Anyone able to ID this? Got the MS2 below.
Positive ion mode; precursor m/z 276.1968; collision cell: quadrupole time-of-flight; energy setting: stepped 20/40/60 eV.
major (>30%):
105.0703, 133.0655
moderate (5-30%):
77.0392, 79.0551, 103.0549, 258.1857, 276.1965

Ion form [M+H]+; neutral M computed as 276.1968 - 1.0073 = 275.1895.
7 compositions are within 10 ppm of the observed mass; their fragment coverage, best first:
C17H25NO2 +3.6 ppm, 100%
C12H26ClN5 +6.7 ppm, 53%
C10H22FN7O +9.2 ppm, 15%
C14H26FNO3 -0.5 ppm, 10%
Checked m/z 258.1857 again - fits C17H24NO+ under C17H25NO2, nothing fits under C12H26ClN5.
Highest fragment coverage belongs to C17H25NO2, which deviates by +3.6 ppm and has RDBE 6.
Fragments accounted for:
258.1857 C17H24NO+, loss of water (H2O)
133.0655 C9H9O+, loss of C8H17NO
105.0703 C8H9+, loss of C9H17NO2
103.0549 C8H7+, loss of C9H19NO2
79.0551 C6H7+, loss of C11H19NO2
77.0392 C6H5+, loss of C11H21NO2; phenyl
Fragment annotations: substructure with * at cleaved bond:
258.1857 *C1(CCC)CCN(C(=O)c2c(C)cccc2C)CC1
133.0655 *C(=O)c1c(C)cccc1C
105.0703 *c1c(C)cccc1C
103.0549 *c1c(C)cccc1C
The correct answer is 1-(2,6-dimethylbenzoyl)-4-propylpiperidin-4-ol, C17H25NO2, SMILES CCCC1(O)CCN(C(=O)c2c(C)cccc2C)CC1.
